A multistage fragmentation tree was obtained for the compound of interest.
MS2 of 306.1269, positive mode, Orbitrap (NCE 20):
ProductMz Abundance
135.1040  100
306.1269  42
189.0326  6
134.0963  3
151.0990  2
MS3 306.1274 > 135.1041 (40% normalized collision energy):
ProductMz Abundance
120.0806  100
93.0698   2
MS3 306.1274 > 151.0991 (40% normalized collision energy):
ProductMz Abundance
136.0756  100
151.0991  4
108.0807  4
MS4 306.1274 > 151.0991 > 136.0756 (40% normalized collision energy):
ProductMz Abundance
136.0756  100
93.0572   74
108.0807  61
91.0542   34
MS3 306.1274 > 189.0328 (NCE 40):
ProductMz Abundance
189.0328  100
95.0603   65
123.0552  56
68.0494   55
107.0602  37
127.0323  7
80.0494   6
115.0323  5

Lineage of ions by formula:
C15H20N3O2S+ -(C6H7N2O2S)-> C9H13N+
- Precursor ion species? [M+H]+
- Formula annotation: C15H19N3O2S
- Resolved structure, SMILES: CCc1cccc(C)c1NS(=O)(=O)c1cnc2n1CCC2
